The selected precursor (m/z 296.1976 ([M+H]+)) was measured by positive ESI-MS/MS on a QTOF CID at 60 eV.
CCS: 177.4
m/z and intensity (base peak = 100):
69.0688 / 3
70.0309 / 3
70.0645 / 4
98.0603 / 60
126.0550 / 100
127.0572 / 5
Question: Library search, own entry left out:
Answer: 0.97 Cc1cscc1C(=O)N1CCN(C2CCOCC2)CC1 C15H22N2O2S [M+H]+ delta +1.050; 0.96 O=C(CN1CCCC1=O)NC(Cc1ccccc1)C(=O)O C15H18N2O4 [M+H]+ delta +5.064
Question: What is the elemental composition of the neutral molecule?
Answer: C15H25N3O3
Question: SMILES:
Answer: C1(NC(=O)NCCN2C(=O)CCC2=O)CCCC(C)CC1
